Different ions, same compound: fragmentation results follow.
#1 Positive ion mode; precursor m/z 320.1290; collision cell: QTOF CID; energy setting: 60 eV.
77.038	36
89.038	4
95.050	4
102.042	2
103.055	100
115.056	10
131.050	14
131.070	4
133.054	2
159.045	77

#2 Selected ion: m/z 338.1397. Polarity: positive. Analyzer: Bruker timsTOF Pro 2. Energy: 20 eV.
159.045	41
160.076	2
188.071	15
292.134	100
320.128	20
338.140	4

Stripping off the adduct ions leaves 337.1323 from 320.1290 as [M+H-H2O]+; 337.1324 from 338.1397 as [M+H]+.
1. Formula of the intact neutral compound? C20H19NO4
2. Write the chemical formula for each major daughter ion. from the [M+H-H2O]+ precursor, 159.045 C10H7O2+, 131.050 C9H7O+, 115.056 C9H7+, 103.055 C8H7+, 77.038 C6H5+
3. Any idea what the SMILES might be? Cc1c(C(=O)NCC(C)(C(=O)O)c2ccccc2)oc2ccccc12
